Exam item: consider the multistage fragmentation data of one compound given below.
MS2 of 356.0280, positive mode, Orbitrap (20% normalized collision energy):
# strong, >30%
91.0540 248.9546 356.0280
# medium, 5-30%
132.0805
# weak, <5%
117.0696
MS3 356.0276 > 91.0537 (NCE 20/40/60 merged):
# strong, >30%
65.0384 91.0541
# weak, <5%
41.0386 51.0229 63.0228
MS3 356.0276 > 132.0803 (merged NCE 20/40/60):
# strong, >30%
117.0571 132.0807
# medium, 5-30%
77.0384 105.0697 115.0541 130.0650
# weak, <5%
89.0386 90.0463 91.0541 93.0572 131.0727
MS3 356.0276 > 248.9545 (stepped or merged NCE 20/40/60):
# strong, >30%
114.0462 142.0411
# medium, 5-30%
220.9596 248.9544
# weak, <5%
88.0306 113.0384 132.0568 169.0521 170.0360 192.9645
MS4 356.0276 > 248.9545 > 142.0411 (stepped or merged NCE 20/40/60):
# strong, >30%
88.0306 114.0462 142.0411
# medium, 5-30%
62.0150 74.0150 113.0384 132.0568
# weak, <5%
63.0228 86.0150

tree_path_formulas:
C18H15BrNO2+ -(C11H8BrNO2)-> C7H7+
C18H15BrNO2+ -(C9H5BrO2)-> C9H10N+
C18H15BrNO2+ -(C7H9N)-> C11H6BrO2+ -(CBrO)-> C10H6O+
Question: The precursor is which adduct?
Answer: [M+H]+
Question: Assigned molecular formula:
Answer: C18H14BrNO2
Question: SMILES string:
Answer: O=C(NCc1ccccc1)C1=Cc2cc(Br)ccc2OC=C1
